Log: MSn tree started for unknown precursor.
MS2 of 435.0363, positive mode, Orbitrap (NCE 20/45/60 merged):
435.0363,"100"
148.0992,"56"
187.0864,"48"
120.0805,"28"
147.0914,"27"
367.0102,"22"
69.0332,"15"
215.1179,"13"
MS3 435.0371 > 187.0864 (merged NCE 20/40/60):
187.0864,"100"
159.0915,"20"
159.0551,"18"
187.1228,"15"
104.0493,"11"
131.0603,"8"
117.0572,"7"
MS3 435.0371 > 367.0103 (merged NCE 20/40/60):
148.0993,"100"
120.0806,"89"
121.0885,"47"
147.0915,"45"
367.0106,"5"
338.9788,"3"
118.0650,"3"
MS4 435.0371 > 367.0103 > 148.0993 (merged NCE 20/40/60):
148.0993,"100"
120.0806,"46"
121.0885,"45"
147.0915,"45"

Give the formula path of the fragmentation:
C19H20BrN2O3S+ -(C8H9BrO2S)-> C11H11N2O+
C19H20BrN2O3S+ -(C4H4O)-> C15H16BrN2O2S+ -(C6H4BrO2S)-> C9H12N2+
ADDUCT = [M+H]+
FORMULA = C19H19BrN2O3S
SMILES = O=C(C1CC1)N1CCCc2ccc(NS(=O)(=O)c3ccc(Br)cc3)cc21
